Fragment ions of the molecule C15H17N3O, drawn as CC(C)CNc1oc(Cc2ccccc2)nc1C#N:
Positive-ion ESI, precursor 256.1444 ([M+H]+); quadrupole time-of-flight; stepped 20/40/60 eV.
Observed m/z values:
m_z <- c(91.0544, 256.1448, 122.0352, 178.0976, 84.0808, 200.0825, 65.0386, 119.0491)
y <- c(100, 32, 6, 5, 4, 4, 3, 3)
